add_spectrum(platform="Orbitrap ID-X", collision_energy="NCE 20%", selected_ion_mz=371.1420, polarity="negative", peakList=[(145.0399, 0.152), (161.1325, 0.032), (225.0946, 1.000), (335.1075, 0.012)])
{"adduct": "[M-H]-", "candidate_formulas": "C14H25N6O2PS (-1.2 ppm), C19H26ClFO4 (-2.9 ppm), C20H24N2O3S (-4.0 ppm); 46 CHNOPSFCl formulas within 5 ppm", "formula": "C20H24N2O3S", "precursor_ion": "C20H23N2O3S-", "fragments": "225.0946 C12H17O2S-; 161.1325 C12H17-; 145.0399 C8H5N2O-", "groups": "lactam, aniline nitrogen, sulfonamide, benzene ring", "smiles": "c1ccc2c(c1)N(S(=O)(=O)c1c(C)cc(C(C)(C)C)cc1C)CC(=O)N2"}
